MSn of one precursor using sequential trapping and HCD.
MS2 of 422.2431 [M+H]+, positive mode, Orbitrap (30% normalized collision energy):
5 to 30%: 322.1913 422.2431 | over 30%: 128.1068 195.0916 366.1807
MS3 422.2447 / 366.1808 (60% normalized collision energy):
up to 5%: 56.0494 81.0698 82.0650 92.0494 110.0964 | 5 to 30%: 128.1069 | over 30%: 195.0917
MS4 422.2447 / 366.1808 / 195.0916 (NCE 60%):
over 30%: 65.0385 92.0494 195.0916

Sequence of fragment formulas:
C25H32N3O3+, minus C4H8 gives C21H24N3O3+, minus C8H13NO3 gives C13H11N2+
1. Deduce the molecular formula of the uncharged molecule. C25H31N3O3
2. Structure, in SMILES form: CC(C)(C)OC(=O)N1CCC(C(CO)n2c(-c3ccccc3)nc3ccccc32)CC1
